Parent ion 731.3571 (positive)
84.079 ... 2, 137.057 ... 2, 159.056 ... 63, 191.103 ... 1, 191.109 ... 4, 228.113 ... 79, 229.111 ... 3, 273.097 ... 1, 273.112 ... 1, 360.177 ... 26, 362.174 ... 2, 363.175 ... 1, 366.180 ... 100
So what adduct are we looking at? [2M+H]+
Monoisotopic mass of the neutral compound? 365.1739
Write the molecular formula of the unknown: C21H23N3O3
Substructure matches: amide, methoxy, benzene ring, pyridine, pyrrolidine, imidazole
Proposed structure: c1(C2CCCN2C(=O)c2cn3ccc(C)cc3n2)ccc(OC)cc1OC
Instrument: Bruker timsTOF Pro 2
Energy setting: stepped 20/40/60 eV
Collision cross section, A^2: 261.8
